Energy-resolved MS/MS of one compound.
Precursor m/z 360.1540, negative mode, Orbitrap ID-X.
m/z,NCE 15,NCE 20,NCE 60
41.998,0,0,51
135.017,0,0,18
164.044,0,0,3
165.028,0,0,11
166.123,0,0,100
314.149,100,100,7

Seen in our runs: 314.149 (C15H19F3N3O-) tops the low-energy scan, 166.123 (C10H16NO-) tops the high-energy scan.
1. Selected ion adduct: [M+HCOO]-
2. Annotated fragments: 314.149 C15H19F3N3O-, 166.123 C10H16NO-, 135.017 C4H2F3N2-, 41.998 CNO-
3. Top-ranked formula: C15H20F3N3O
4. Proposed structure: O=C(NCc1ncc(C(F)(F)F)[nH]1)C1CC1C1CCCCC1
